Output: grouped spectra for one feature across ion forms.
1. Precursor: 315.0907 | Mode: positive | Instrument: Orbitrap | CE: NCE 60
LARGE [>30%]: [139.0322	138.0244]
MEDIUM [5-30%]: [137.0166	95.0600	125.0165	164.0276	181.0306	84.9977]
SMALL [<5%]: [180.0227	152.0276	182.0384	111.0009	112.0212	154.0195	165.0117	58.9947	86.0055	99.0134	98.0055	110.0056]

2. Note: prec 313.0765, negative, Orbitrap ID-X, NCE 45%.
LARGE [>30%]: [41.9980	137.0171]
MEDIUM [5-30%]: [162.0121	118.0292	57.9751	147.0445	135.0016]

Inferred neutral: 314.0834 from 315.0907 as [M+H]+, 314.0838 from 313.0765 as [M-H]-
- Chemical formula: C15H14N4O2S
- Which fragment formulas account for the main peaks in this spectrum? from the [M-H]- precursor, 135.0016 C6H3N2S-, 118.0292 C7H4NO-, 41.9980 CNO-
- SMILES: COc1cccc(C=NNC(=O)c2c(C)nc3sccn23)c1
